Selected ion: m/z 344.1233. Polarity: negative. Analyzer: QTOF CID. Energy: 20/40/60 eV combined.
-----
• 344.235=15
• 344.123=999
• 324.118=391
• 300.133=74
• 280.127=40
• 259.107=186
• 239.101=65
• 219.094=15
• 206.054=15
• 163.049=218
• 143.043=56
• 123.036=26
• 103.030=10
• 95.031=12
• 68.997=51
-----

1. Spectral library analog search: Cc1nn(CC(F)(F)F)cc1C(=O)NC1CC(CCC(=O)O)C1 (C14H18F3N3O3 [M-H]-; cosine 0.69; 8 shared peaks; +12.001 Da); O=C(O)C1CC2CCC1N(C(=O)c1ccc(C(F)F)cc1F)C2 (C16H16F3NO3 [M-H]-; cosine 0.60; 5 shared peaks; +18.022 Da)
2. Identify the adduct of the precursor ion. [M-H]-
3. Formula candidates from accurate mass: C15H18F3N3O3 (+1.6 ppm), C12H23Cl2F2N5 (+2.1 ppm), C18H23N3S2 (-8.0 ppm); 65 CHNOPSFCl formulas within 10 ppm
4. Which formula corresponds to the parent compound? C15H18F3N3O3
5. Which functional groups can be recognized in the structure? carboxylic acid; amide; piperidine; pyrazole; trifluoromethyl
6. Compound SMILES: Cc1nn(CC(F)(F)F)cc1C(=O)N1CCC2(CC1)CC2C(=O)O
